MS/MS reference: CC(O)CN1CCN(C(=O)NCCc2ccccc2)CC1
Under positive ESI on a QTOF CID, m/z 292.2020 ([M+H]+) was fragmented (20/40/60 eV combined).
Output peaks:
84.0819 2.5 C5H10N+
98.0975 6.5 C6H12N+
105.0706 2.1 C8H9+
127.1240 10.8 C7H15N2+
145.1346 100.0 C7H17N2O+
